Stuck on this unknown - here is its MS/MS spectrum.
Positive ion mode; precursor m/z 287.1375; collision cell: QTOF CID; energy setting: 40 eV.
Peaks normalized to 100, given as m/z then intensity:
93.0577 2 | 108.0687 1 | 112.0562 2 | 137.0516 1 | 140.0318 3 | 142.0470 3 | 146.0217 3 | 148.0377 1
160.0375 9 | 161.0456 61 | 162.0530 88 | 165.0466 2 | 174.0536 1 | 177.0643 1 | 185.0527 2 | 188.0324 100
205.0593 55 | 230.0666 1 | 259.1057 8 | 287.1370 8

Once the [M+H]+ adduct is accounted for, M = 287.1375 - 1.0073 = 286.1302 Da.
Formula: C14H17F3N2O, +3.2 ppm, RDBE 6 (one of 30 candidates at 10 ppm).
Fragment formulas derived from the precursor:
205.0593 C8H8F3N2O+, loss of C6H10
188.0324 C8H5F3NO+, loss of C6H13N
162.0530 C7H7F3N+, loss of C7H11NO
161.0456 C7H6F3N+, loss of C7H12NO
160.0375 C7H5F3N+, loss of C7H13NO
Assign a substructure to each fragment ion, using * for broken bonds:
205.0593 *NC(=O)Cc1cnccc1C(F)(F)F
188.0324 *C(=O)Cc1cnccc1C(F)(F)F
162.0530 *Cc1cnccc1C(F)(F)F
161.0456 *Cc1cnccc1C(F)(F)F
Verdict: CCC1(NC(=O)Cc2cnccc2C(F)(F)F)CCC1 (formula C14H17F3N2O).
